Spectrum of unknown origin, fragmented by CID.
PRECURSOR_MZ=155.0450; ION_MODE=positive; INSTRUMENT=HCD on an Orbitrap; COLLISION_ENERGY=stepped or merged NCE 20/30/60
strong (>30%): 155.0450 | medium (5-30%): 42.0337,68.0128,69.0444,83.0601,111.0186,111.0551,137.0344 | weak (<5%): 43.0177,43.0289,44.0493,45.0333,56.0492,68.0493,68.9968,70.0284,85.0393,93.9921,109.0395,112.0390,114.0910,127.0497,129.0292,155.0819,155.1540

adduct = [M+H]+
formula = C6H6N2O3
groups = carboxylic acid; pyrazole
smiles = O=C(O)c1cnn2c1OCC2
